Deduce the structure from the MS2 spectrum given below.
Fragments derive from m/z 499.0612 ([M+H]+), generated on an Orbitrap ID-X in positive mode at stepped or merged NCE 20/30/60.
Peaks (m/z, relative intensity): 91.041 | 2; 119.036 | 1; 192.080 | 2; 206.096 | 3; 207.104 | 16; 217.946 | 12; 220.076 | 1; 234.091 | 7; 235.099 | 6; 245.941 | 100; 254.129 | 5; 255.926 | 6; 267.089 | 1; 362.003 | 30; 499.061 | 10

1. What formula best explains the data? C22H19IN4O2
2. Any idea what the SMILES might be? c1c(C)ccc(C2Nc3ccc(I)cc3C(=O)N2NC(=O)c2ccncc2)c1C
